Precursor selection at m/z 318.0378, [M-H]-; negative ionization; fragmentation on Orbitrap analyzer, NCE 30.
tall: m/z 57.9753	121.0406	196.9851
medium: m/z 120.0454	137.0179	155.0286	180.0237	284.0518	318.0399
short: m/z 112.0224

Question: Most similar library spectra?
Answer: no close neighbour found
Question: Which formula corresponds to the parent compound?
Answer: C14H13N3O2S2
Question: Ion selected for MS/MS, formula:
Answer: C14H12N3O2S2-
Question: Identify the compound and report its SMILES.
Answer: Cc1cc(C(N)=O)c(NC(=S)NC(=O)c2ccccc2)s1
